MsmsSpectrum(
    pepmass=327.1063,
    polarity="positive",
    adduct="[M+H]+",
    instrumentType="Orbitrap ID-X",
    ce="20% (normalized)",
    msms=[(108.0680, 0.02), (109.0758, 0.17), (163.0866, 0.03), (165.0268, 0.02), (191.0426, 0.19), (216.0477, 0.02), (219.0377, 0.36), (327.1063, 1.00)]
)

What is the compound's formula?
C14H13F3N4O2
Molecular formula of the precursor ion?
C14H14F3N4O2+
Assign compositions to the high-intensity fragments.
219.0377 C8H6F3N2O2+; 191.0426 C7H6F3N2O+; 109.0758 C6H9N2+
Moieties:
amide; pyridine; trifluoromethyl
Identify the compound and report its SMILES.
CC(C(=O)NCc1ccncc1)n1nc(C(F)(F)F)ccc1=O
